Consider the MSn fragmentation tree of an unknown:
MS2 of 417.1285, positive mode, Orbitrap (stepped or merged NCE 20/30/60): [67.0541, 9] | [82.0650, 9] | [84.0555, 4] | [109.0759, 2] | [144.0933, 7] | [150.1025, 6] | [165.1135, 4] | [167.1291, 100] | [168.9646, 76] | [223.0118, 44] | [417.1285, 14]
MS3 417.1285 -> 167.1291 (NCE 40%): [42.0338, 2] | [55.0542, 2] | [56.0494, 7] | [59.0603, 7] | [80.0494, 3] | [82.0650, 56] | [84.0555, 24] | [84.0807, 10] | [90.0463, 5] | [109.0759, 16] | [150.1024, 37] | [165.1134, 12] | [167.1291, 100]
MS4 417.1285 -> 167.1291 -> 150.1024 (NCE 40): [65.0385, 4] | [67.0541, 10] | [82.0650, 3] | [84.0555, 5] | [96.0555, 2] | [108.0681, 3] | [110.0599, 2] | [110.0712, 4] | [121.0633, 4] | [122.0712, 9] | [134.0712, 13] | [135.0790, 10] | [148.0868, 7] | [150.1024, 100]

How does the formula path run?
C20H26BrN4O+ -(C12H11BrO)-> C8H15N4+ -(H3N)-> C8H12N3+
Adduct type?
[M+H]+
What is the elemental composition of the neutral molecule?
C20H25BrN4O
What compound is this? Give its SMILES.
Cn1cnnc1C1CCN(C(=O)C2(c3cccc(Br)c3)CCCC2)CC1
